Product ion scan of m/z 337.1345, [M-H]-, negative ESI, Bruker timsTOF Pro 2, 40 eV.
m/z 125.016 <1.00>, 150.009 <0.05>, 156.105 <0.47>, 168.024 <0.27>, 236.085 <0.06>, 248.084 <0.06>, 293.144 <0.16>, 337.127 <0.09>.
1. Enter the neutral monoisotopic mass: 338.1397
2. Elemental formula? C17H23ClN2O3
3. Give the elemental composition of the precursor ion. C17H22ClN2O3-
4. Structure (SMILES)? CCN(CC(=O)O)C1CCN(C(=O)c2ccc(Cl)c(C)c2)CC1
